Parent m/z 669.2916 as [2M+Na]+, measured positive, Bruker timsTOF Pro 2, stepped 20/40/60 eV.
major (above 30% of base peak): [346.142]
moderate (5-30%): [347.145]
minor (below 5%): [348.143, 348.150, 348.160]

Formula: C20H21NO3
Fragments: 346.142 C20H21NNaO3+
